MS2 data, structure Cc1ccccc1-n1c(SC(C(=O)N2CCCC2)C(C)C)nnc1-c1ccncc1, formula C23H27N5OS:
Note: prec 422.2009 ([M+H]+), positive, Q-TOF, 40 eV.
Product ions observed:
| m/z | rel. int. |
|---|---|
| 98.0607 | 9 |
| 154.1232 | 5 |
| 210.1030 | 4 |
| 269.0864 | 100 |
| 323.1334 | 2 |
| 422.2018 | 3 |
Ion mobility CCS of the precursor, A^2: 208.5
